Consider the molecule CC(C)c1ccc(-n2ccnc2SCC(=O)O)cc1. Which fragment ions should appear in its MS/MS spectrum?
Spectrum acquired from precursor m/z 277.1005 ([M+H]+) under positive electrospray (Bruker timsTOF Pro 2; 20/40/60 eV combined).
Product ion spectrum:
- Strong (> 30 %): 189.048 217.080 277.101
- Medium (5–30 %): 71.990 117.057 130.065 144.081 156.070 175.033 201.049 202.056 203.064 259.090
- Weak (≤ 5 %): 103.054 116.051 143.073 172.112 176.041 219.082 231.095
